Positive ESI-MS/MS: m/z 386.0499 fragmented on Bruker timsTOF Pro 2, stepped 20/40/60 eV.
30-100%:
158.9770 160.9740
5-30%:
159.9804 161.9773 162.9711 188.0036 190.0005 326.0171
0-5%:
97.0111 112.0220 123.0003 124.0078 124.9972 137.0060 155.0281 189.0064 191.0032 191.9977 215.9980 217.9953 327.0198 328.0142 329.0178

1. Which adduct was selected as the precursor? [M+H]+
2. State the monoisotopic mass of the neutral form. 385.0419
3. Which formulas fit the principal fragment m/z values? 326.0171 C15H14Cl2NOS+, 188.0036 C8H8Cl2N+, 158.9770 C7H5Cl2+, 123.0003 C7H4Cl+
4. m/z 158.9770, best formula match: C7H5Cl2+
5. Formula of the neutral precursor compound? C16H17Cl2N3O2S
6. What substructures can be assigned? amide, urea, benzene ring, thiophene, aryl chloride
7. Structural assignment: CN(Cc1ccc(Cl)c(Cl)c1)C(=O)CC(NC(N)=O)c1cccs1
